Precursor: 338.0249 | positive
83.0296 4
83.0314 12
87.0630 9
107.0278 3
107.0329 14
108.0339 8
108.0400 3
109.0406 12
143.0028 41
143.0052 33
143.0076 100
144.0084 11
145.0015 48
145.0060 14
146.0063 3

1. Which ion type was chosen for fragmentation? [M+H]+
2. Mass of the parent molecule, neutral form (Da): 337.0187
3. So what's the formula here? C12H13ClFNO5S
4. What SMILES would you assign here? O=C(O)C1COCCN1S(=O)(=O)Cc1c(F)cccc1Cl
5. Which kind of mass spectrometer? Bruker timsTOF Pro 2
6. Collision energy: 60 eV
7. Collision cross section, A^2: 172.2
